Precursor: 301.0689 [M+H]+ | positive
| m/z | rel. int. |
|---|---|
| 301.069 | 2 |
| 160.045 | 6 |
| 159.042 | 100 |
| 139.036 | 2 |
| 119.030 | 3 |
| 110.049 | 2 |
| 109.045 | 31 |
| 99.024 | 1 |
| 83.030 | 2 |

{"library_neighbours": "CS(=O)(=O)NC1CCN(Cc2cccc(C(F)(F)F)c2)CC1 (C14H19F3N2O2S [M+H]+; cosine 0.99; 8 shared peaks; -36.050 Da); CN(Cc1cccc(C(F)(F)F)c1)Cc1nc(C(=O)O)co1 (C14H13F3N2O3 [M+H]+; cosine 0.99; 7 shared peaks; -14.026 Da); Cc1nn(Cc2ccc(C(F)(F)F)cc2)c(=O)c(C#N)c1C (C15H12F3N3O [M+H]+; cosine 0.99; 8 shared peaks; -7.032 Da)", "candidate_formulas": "C15H7F3N4 (-2.2 ppm), C14H11F3O4 (+2.3 ppm), C10H10F2N6OS (+3.8 ppm); 63 CHNOPSFCl formulas within 10 ppm", "formula": "C14H11F3O4", "fragments": "159.042 C8H6F3+", "smiles": "O=c1cc(CO)occ1OCc1ccccc1C(F)(F)F", "name": "2-(hydroxymethyl)-5-{[2-(trifluoromethyl)phenyl]methoxy}-4H-pyran-4-one", "instrument": "Bruker timsTOF Pro 2", "collision_energy": "stepped 20/40/60 eV", "ccs": "160.4"}
